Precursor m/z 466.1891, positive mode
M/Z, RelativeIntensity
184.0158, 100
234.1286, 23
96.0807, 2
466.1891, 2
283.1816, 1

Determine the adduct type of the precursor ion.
[M+H]+
Elemental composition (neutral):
C23H29ClFN3O4
Class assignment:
Benzenoids > Benzene and substituted derivatives > Benzoic acids and derivatives
Which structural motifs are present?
amide; methoxy; tertiary amine; aniline nitrogen; benzene ring; piperidine; aryl fluoride
Structure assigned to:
cisapride
Candidate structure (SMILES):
c1(OC)cc(N)c(Cl)cc1C(=O)NC1CCN(CCCOc2ccc(F)cc2)CC1OC
Instrument:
Orbitrap ID-X
Collision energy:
NCE 30
